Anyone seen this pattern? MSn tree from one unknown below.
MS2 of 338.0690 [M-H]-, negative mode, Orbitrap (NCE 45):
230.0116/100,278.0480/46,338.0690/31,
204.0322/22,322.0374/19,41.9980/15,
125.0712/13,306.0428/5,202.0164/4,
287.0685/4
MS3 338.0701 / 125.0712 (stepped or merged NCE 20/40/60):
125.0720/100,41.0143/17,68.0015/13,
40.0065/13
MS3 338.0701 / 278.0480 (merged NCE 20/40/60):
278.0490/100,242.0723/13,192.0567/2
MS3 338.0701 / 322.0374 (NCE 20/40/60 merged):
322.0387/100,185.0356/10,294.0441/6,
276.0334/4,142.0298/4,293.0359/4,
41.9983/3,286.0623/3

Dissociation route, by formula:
C18H13ClN3O2-, minus C2H4O2 gives C16H9ClN3-
C18H13ClN3O2-, minus CH4 gives C17H9ClN3O2-
Formula	C18H14ClN3O2
Smiles	COc1ccccc1C(=O)Nc1cnc(-c2ccc(Cl)cc2)nc1
Name	N-[2-(4-chlorophenyl)pyrimidin-5-yl]-2-methoxybenzamide
